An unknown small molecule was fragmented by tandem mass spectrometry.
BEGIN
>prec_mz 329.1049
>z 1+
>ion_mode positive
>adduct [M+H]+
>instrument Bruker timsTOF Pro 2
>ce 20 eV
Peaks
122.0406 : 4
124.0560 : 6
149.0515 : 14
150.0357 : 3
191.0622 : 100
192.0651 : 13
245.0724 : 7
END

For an [M+H]+ ion, the uncharged species has mass 329.1049 - 1.0073 = 328.0976 Da.
Of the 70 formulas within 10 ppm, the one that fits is C16H13FN4O3 (+1.4 ppm, RDBE 12).
Diagnostic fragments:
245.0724 C13H10FN2O2+, loss of C3H4N2O
191.0622 C10H8FN2O+, loss of C6H6N2O2
149.0515 C8H6FN2+, loss of C8H8N2O3
124.0560 C7H7FN+, loss of C9H7N3O3
122.0406 C7H5FN+, loss of C9H9N3O3
Fragment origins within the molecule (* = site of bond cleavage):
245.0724 *C(NC(=O)c1ncccc1O)c1ccccc1F
191.0622 *C(c1noc(C)n1)c1ccccc1F
124.0560 *NC(*)c1ccccc1F
122.0406 *NC(*)c1ccccc1F
ID: Cc1nc(C(NC(=O)c2ncccc2O)c2ccccc2F)no1  FORMULA: C16H13FN4O3
